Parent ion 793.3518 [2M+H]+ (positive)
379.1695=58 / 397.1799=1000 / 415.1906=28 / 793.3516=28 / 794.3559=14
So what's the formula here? C19H28N2O5S. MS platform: Bruker timsTOF Pro 2. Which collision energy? 20 eV. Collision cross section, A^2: 278.2.
